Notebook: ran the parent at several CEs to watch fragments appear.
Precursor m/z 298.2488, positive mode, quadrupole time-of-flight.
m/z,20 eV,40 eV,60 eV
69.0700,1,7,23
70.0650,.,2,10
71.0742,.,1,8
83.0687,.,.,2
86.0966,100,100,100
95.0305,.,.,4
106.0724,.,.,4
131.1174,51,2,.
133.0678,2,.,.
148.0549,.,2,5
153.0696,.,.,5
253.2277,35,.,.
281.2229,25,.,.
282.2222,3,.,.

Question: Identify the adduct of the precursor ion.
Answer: [M+H]+
Question: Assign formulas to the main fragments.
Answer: 281.2229 C16H29N2O2+; 253.2277 C15H29N2O+; 131.1174 C6H15N2O+; 86.0966 C5H12N+; 70.0650 C4H8N+; 69.0700 C5H9+
Question: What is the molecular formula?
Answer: C16H31N3O2
Question: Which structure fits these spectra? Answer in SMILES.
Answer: CC(C)(C)C(NC(=O)NCC1CCCCCCC1)C(N)=O
